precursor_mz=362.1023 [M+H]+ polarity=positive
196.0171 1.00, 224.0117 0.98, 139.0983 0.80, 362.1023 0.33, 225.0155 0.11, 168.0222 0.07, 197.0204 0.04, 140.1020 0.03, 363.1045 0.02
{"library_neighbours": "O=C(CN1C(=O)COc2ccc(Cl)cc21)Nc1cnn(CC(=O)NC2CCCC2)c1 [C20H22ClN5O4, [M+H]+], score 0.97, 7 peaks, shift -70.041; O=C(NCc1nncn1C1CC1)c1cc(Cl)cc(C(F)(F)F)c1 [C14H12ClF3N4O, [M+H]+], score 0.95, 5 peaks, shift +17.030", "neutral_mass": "361.0942", "candidate_formulas": "C16H16ClN5O3 (+2.4 ppm), C15H21Cl2N3O3 (-2.7 ppm), C19H20FNOS2 (-5.6 ppm), C11H22ClF2N5S2 (-6.4 ppm); 105 CHNOPSFCl formulas within 10 ppm", "formula": "C16H16ClN5O3", "smiles": "O=C(CN1C(=O)COc2ccc(Cl)cc21)N1CCC(n2cncn2)C1", "instrument": "Bruker timsTOF Pro 2", "collision_energy": "20 eV", "ccs": "182.5"}
